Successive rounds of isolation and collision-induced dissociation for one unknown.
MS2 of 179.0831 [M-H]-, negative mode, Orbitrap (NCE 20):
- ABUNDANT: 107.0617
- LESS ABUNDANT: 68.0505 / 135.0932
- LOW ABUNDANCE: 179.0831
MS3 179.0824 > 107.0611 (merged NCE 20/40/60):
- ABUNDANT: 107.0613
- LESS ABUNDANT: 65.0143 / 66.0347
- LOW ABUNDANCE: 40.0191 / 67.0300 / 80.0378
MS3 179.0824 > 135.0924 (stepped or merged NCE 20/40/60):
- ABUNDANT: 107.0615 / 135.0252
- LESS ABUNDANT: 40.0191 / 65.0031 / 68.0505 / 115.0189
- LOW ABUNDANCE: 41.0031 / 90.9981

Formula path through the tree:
C9H11N2O2- -(C3H4O2)-> C6H7N2-
C9H11N2O2- -(CO2)-> C8H11N2-
Question: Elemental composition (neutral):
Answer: C9H12N2O2
Question: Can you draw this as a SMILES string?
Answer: CCn1nc(C2CC2)cc1C(=O)O
Question: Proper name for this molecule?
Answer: 3-cyclopropyl-1-ethyl-1H-pyrazole-5-carboxylic acid
